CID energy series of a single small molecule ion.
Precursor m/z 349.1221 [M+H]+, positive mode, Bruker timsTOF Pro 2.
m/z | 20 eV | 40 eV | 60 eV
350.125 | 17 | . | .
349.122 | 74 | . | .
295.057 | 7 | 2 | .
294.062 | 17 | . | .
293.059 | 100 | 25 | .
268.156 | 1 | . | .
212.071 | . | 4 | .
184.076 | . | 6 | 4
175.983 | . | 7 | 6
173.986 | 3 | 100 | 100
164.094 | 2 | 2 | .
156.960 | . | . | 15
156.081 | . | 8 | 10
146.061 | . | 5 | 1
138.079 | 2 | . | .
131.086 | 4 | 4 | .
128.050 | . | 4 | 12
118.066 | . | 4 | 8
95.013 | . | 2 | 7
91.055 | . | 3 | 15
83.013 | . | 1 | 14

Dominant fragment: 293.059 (C13H13N2O4S+) at low energy, 173.986 (C5H4NO4S+) at high energy.
Which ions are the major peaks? 293.059 C13H13N2O4S+, 173.986 C5H4NO4S+, 156.960 C5HO4S+, 156.081 C11H10N+, 128.050 C9H6N+, 91.055 C7H7+
Suggest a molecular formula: C17H20N2O4S
2D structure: CC(C)(C)c1ccc2c(c1)CCN2C(=O)c1coc(S(N)(=O)=O)c1
